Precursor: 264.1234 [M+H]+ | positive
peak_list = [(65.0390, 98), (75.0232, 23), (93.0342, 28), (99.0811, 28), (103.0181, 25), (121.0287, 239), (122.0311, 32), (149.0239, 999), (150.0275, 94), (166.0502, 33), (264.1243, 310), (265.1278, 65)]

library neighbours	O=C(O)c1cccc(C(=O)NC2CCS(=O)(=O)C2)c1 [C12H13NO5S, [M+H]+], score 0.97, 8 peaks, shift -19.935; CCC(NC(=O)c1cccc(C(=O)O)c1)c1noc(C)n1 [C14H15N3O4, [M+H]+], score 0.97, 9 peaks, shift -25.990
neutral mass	263.1158
candidate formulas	C14H17NO4 (+1.4 ppm), C12H19F2NOS (+2.2 ppm), C15H13N5 (-3.7 ppm), C15H18FNS (+6.6 ppm), C7H14FN7O3 (+7.3 ppm); 14 CHNOPSFCl formulas within 10 ppm
formula	C14H17NO4
smiles	CC1(CNC(=O)c2ccc(C(=O)O)cc2)CCOC1
instrument	Bruker timsTOF Pro 2
collision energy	20/40/60 eV combined
ccs	161.3
